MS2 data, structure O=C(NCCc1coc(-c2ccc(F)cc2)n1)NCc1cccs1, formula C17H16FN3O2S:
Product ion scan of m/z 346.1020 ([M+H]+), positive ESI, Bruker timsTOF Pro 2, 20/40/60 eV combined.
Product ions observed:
msms = [(95.0298, 4.4, "C6H4F+"), (97.0114, 100.0), (99.0072, 5.3), (115.0549, 6.0), (121.0454, 3.4), (122.0408, 19.4), (123.0248, 24.3), (135.0614, 18.7), (162.0721, 8.6, "C10H9FN+"), (178.0672, 29.2, "C10H9FNO+"), (190.0670, 14.9, "C11H9FNO+"), (207.0937, 21.4, "C11H12FN2O+"), (233.0729, 61.8, "C12H10FN2O2+"), (303.0962, 3.9), (329.0754, 3.9, "C17H14FN2O2S+"), (346.1031, 6.4, "C17H17FN3O2S+")]
CCS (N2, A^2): 177.7
